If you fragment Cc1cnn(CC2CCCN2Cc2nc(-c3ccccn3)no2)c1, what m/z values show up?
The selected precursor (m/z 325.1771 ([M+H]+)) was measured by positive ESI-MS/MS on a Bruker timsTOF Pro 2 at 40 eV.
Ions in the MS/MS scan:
Intense | 96.0810 [C6H10N+]
Moderate | 178.1341 [C10H16N3+]; 84.0810 [C5H10N+]
Faint | 139.0870
